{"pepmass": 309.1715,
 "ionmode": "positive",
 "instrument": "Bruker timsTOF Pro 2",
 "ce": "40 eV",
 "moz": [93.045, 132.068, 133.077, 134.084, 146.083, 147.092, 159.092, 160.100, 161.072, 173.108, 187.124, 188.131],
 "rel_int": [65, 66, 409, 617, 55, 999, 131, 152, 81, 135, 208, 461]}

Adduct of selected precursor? [M+H]+
Possible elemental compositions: C18H20N4O (+1.7 ppm), C8H18F2N10O (+3.0 ppm), C8H21FN10S (-4.3 ppm); 24 CHNOPSFCl formulas within 10 ppm
Anyone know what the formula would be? C18H20N4O
Annotate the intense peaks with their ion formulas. 188.131 C12H16N2+, 187.124 C12H15N2+, 173.108 C11H13N2+, 160.100 C10H12N2+, 159.092 C10H11N2+, 147.092 C9H11N2+, 134.084 C8H10N2+, 133.077 C8H9N2+
Putative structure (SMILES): Cc1nccc(C(=O)N2CCN(CC3CC3)c3ccccc32)n1
